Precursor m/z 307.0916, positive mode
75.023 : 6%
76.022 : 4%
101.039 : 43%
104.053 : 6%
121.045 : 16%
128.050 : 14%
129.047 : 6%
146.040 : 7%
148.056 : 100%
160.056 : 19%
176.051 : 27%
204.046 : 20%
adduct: [M+H]+
neutral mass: 306.0838
candidate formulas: C15H15FN2O2S (+1.6 ppm), C13H20FO3PS (-3.8 ppm), C7H20ClFN6S2 (-6.6 ppm), C12H17Cl2FN4 (+9.5 ppm); 60 CHNOPSFCl formulas within 10 ppm
formula: C15H15FN2O2S
fragments: 204.046 C11H7FNO2+, 176.051 C10H7FNO+, 148.056 C9H7FN+
smiles: Cc1cc(F)cc2c(=O)c(C(=O)N3CCSCC3)c[nH]c12
instrument: Bruker timsTOF Pro 2
collision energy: 60 eV
ccs: 169.0
